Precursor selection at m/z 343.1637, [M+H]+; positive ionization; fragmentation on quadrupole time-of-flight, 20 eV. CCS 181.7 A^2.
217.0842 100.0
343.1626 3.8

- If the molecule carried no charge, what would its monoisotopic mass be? 342.1555
- Candidate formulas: C13H27ClN2O6 (+1.9 ppm), C17H21F3N2O2 (+2.7 ppm), C15H18N8O2 (+3.4 ppm), C22H24ClF (+4.0 ppm), C20H18N6 (-8.4 ppm); 57 CHNOPSFCl formulas within 10 ppm
- Elemental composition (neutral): C17H21F3N2O2
- Deduce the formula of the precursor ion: C17H22F3N2O2+
- Tentative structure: C#CCNC(=O)CN(C)Cc1cc(C)c(OCC(F)(F)F)c(C)c1
